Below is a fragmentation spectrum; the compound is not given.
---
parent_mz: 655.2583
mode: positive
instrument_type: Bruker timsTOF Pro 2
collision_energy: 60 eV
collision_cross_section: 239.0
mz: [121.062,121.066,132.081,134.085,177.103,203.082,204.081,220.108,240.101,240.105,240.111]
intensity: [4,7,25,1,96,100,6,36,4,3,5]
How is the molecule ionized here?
[2M+H]+
Suggest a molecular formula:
C14H21N3O4S
Known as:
[2-({4-[(propane-2-sulfonyl)methyl]phenyl}amino)propanoyl]urea
Can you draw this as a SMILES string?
CC(Nc1ccc(CS(=O)(=O)C(C)C)cc1)C(=O)NC(N)=O
